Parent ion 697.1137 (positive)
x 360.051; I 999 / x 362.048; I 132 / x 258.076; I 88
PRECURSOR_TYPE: [2M+Na]+
Determine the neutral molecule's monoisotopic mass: 337.0618
What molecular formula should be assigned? C13H17F2NO3S2
Ion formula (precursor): C26H34F4N2NaO6S4+
Instrument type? Bruker timsTOF Pro 2
CE: stepped 20/40/60 eV
CCS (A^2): 231.7
